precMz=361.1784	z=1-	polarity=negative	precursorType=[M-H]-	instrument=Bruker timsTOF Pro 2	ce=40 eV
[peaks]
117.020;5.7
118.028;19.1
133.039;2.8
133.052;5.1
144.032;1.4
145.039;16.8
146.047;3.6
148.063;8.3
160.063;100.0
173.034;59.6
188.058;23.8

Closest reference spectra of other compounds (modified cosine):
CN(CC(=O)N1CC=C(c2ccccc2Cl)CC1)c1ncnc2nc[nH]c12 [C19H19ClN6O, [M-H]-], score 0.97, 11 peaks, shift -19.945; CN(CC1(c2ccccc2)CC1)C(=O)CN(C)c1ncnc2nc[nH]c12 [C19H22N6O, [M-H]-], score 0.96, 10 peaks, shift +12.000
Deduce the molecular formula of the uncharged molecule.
C20H22N6O
Assigned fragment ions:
188.058 C8H6N5O-; 173.034 C7H3N5O-; 160.063 C7H6N5-; 148.063 C6H6N5-; 146.047 C6H4N5-; 133.052 C6H5N4-; 117.020 C5HN4-
Structural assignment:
Cc1ccccc1C1=CCN(C(=O)CN(C)c2ncnc3nc[nH]c23)CC1
What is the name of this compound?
2-[methyl(7H-purin-6-yl)amino]-1-[4-(2-methylphenyl)-1,2,3,6-tetrahydropyridin-1-yl]ethan-1-one
